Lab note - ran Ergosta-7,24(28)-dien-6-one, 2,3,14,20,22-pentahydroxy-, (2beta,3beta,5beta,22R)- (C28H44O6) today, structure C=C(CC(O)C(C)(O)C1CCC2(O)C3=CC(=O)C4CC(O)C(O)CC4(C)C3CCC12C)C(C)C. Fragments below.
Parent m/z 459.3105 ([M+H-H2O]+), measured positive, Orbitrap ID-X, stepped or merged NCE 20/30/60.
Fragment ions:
strong (>30%): 301.1801 [C19H25O3+] 459.3105 [C28H43O5+]
medium (5-30%): 95.0852 [C7H11+] 283.1691 [C19H23O2+] 299.1647 [C19H23O3+] 329.2114 [C21H29O3+] 357.2062 [C22H29O4+]
